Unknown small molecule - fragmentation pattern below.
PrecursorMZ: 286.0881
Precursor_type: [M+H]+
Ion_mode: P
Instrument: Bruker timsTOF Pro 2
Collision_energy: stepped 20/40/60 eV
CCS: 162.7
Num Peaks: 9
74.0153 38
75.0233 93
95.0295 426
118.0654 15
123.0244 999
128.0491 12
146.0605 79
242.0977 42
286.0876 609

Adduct [M+H]+ -> M = 286.0881 - 1.0073 = 285.0808 Da
Within 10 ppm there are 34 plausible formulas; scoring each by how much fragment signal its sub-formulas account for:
C13H13F2NO4 -1.5 ppm, 100%
C16H12FNO3 +2.5 ppm, 100%
C10H13FN5O2P +6.1 ppm, 100%
C14H9F2N5 -6.2 ppm, 98%
C9H9F2N7O2 +7.9 ppm, 100%
The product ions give C16H12FNO3 and C13H13F2NO4 the same support; formula: C16H12FNO3 (+2.5 ppm, RDBE 11).
The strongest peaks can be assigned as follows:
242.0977 C15H13FNO+, loss of carbon dioxide (CO2)
146.0605 C9H8NO+, loss of C7H5FO2
123.0244 C7H4FO+, loss of C9H9NO2
95.0295 C6H4F+, loss of C10H9NO3
75.0233 C6H3+, loss of C10H10FNO3
74.0153 C6H2+, loss of C10H11FNO3
Each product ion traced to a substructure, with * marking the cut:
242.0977 *c1ccc2c(c1)CCN2C(=O)c1ccccc1F
123.0244 *C(=O)c1ccccc1F
95.0295 *c1ccccc1F
75.0233 *c1ccccc1*
Pretty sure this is O=C(O)c1ccc2c(c1)CCN2C(=O)c1ccccc1F - formula checks out as C16H12FNO3.
